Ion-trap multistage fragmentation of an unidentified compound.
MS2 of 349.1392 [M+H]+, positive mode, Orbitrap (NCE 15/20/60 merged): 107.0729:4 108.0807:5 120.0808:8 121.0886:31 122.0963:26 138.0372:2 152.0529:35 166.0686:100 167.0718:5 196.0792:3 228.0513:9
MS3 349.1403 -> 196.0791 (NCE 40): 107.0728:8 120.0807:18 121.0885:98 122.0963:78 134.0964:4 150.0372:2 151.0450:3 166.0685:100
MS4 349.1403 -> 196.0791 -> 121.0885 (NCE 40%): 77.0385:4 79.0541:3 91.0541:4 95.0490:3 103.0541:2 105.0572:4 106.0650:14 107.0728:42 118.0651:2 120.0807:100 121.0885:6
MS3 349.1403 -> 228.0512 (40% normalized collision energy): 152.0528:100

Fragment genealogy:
C18H25N2OS2+ -(C8H11NS)-> C10H14NOS+ -(C2H3OS)-> C8H11N+
C18H25N2OS2+ -(C8H11N)-> C10H14NOS2+
FORMULA	C18H24N2OS2
SMILES	CN(C)c1ccc(SCOCSc2ccc(N(C)C)cc2)cc1
